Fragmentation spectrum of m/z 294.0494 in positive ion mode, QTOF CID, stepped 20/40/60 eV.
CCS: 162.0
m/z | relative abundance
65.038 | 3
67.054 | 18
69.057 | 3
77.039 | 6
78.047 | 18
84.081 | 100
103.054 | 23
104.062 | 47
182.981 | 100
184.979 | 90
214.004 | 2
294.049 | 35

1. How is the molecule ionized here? [M+H-H2O]+
2. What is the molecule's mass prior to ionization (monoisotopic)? 311.0521
3. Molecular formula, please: C14H18BrNO2
4. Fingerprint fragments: 77.039 = phenyl
5. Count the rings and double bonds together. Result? 6
6. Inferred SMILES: Cc1cc(Br)ccc1CC(=O)NCC(O)C1CC1
7. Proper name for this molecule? 2-(4-bromo-2-methylphenyl)-N-(2-cyclopropyl-2-hydroxyethyl)acetamide
